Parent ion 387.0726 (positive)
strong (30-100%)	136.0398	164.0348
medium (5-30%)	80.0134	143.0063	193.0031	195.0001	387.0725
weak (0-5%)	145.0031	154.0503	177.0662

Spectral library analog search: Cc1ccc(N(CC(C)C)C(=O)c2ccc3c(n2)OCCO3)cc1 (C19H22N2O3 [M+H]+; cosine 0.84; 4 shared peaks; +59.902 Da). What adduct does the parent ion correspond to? [M+H]+. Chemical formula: C17H14ClF3N2O3. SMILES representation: CN(C(=O)c1ccc2c(n1)OCCO2)C(c1ccc(Cl)cc1)C(F)(F)F. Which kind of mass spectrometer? Bruker timsTOF Pro 2. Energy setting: stepped 20/40/60 eV. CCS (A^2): 184.9.
